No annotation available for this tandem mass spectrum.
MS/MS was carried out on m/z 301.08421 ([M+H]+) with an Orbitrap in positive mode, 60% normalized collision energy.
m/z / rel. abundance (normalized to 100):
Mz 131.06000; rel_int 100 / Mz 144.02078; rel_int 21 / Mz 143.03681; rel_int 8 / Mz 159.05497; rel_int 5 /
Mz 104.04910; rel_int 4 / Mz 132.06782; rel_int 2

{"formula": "C15H13ClN4O", "smiles": "O=C(Cc1c[nH]c2ncccc12)NCc1cc(Cl)ccn1"}
